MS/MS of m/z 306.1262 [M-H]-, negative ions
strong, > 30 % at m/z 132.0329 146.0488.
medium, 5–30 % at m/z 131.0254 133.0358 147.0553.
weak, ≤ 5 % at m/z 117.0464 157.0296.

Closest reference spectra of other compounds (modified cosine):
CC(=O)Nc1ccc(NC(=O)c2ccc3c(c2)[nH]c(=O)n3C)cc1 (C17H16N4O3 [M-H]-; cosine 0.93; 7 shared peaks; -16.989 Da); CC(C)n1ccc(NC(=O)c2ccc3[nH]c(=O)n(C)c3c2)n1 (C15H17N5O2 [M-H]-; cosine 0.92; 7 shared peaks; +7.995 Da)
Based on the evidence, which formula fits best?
C18H17N3O2
Determine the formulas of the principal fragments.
146.0488 C8H6N2O-, 132.0329 C7H4N2O-, 131.0254 C7H3N2O-, 117.0464 C7H5N2-
functional_groups:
amide; benzene ring; imidazole
Elucidated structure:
Cn1c(=O)[nH]c2ccc(C(=O)NCC3Cc4ccccc43)cc21
Instrument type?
Bruker timsTOF Pro 2
Energy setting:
60 eV
CCS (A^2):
200.3
